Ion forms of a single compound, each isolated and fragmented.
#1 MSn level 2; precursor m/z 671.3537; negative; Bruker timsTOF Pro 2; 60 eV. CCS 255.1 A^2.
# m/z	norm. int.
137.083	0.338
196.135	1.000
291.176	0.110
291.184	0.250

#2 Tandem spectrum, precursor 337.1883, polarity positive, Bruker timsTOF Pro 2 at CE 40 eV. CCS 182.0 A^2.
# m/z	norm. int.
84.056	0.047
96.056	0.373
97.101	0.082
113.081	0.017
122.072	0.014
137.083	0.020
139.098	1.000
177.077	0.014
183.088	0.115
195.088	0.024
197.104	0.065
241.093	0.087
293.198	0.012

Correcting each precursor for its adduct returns 336.1805 from 671.3537 as [2M-H]-; 336.1810 from 337.1883 as [M+H]+.
Identify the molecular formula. C16H24N4O4. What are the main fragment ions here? from the [2M-H]- precursor, 291.184 C15H23N4O2-; 196.135 C11H18NO2-; 137.083 C6H9N4-. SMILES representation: Cc1nnc2n1CC(C(=O)O)N(C(=O)COC1CCCCC1C)C2.
